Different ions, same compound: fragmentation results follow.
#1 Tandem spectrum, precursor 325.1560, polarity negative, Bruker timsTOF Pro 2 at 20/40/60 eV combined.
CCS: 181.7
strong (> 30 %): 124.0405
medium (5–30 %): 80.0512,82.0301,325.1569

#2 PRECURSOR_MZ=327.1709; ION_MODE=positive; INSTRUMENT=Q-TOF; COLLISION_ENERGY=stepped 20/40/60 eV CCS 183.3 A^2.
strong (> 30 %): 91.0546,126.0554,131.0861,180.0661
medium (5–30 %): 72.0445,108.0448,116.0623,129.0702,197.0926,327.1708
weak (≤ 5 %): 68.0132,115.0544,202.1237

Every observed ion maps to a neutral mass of 326.1633 from 325.1560 as [M-H]-; 326.1636 from 327.1709 as [M+H]+.
1. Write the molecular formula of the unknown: C19H22N2O3
2. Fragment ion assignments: from the [M+H]+ precursor, 197.0926 C9H13N2O3+, 180.0661 C9H10NO3+, 131.0861 C10H11+, 126.0554 C6H8NO2+, 91.0546 C7H7+
3. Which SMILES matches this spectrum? C1(NC(=O)CCn2c(C)cc(O)cc2=O)c2ccccc2CC1C
